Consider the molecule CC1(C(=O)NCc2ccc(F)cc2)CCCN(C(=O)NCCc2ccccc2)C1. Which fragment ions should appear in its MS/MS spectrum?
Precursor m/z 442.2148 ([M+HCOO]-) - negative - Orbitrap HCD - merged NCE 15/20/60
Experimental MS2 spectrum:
mz,intensity,formula
44.998,32,
180.083,11,C10H11FNO-
249.140,100,C14H18FN2O-
396.209,58,C23H27FN3O2-
